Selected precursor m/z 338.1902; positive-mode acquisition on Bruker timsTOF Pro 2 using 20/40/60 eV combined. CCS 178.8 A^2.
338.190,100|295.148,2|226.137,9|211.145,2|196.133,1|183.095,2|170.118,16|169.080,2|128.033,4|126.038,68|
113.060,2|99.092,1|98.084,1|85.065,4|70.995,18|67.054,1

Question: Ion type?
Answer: [M+H]+
Question: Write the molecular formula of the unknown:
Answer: C17H27N3O2S
Question: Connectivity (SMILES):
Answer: CCc1nc(CN2CCCN(C(=O)C3CCOCC3)CC2)cs1
Question: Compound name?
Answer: 1-[(2-ethyl-1,3-thiazol-4-yl)methyl]-4-(oxane-4-carbonyl)-1,4-diazepane
